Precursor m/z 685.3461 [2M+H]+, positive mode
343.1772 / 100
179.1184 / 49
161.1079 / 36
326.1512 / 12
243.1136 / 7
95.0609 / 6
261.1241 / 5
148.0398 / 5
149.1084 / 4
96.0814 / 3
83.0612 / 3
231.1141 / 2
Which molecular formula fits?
C18H22N4O3
Which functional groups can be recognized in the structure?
amide; alcohol; benzene ring; pyrazole
Proposed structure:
C(=O)(NC(c1cnn(C)c1)C1(CO)CCC1)c1ccc(C(N)=O)cc1
Instrument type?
Bruker timsTOF Pro 2
Energy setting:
40 eV
Collision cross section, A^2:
250.1
